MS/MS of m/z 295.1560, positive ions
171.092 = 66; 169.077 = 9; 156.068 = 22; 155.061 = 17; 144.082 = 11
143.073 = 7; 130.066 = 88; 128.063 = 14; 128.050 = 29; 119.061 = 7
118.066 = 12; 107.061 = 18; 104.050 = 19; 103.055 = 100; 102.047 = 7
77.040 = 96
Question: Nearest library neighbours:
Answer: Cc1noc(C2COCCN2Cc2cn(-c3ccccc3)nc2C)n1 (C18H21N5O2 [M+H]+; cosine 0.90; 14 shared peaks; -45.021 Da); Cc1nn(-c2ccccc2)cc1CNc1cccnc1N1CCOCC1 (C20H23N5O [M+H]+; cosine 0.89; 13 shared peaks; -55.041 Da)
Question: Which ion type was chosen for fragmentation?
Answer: [M+H]+
Question: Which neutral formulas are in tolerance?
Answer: C17H18N4O (+2.3 ppm), C15H23N2O2P (-3.4 ppm), C9H22N6O3S (+4.5 ppm), C11H23ClN4O3 (+9.7 ppm); 21 CHNOPSFCl formulas within 10 ppm
Question: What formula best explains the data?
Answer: C17H18N4O
Question: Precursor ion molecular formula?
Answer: C17H19N4O+
Question: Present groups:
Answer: alcohol; benzene ring; pyridine; pyrazole
Question: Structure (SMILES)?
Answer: c1(C)nn(-c2ccccc2)cc1CNc1cnccc1CO
Question: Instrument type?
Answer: Bruker timsTOF Pro 2
Question: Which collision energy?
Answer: 60 eV
Question: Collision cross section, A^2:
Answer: 179.1
